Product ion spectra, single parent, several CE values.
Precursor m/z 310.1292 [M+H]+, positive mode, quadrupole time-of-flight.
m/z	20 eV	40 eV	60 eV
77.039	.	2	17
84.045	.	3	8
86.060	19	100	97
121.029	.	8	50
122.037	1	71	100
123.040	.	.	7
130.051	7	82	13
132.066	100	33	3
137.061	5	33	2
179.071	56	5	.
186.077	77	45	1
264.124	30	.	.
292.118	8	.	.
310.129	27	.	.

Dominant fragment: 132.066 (C5H10NO3+) at low energy, 122.037 (C7H6O2+) at high energy.
1. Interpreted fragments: 264.124 C14H18NO4+, 186.077 C8H12NO4+, 179.071 C10H11O3+, 137.061 C8H9O2+, 132.066 C5H10NO3+, 130.051 C5H8NO3+, 122.037 C7H6O2+, 121.029 C7H5O2+
2. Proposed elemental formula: C15H19NO6
3. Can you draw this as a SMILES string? c1ccc(OC)c(OCCC(=O)N2CCOCC2C(=O)O)c1
